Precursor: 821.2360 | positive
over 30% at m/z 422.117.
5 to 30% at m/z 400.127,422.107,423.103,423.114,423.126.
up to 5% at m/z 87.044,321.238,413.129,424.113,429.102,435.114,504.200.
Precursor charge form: [2M+Na]+. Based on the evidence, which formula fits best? C20H21N3O4S. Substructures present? carboxylic acid; aniline nitrogen; sulfonamide; benzene ring; pyrazole. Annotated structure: c1cc(NS(=O)(=O)c2cnn(-c3ccc(C)cc3)c2)ccc1C(C)(C)C(=O)O. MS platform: Bruker timsTOF Pro 2. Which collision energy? 20 eV. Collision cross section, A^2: 281.1.
